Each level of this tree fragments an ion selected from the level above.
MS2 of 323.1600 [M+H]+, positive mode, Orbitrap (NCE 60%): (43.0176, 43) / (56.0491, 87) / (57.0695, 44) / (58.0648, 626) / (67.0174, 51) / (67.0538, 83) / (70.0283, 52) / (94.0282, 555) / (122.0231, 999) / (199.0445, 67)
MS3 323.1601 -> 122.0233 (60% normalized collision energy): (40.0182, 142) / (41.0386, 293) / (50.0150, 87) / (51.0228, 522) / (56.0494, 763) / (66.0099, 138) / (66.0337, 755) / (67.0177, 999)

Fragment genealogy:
C16H23N2O5+ -(C10H19NO3)-> C6H4NO2+
Formula: C16H22N2O5
Smiles: COC(=O)CCCNC(=O)c1ccnc(OC2CCOCC2)c1
